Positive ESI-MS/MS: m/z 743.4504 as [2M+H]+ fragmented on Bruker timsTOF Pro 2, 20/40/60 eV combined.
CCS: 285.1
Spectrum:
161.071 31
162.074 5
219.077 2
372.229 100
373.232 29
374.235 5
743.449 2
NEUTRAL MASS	371.2209
FORMULA	C21H29N3O3
PRECURSOR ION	C42H59N6O6+
RDBE	9
GROUPS	ester, amide, pyridine, piperidine
SMILES	CC1CCN(C(=O)COC(=O)c2ccc(NC3CC3)nc2)C2CCCCC12
